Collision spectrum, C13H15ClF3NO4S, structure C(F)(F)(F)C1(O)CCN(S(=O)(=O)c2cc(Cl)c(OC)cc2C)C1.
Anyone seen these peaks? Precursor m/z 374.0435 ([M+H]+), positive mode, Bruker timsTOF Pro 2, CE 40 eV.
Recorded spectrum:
m/e, RelativeIntensity %, annotation
77.038, 4.0, C6H5+
89.038, 2.1, C7H5+
91.054, 10.7, C7H7+
105.034, 13.9, 
109.045, 2.5, 
112.008, 2.4, 
125.016, 18.3, C7H6Cl+
138.054, 2.6, C5H7F3N+
140.003, 4.9, 
154.049, 2.1, 
155.026, 100.0, C8H8ClO+
171.021, 23.5, 
218.988, 4.4, C8H8ClO3S+
CCS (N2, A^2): 174.8
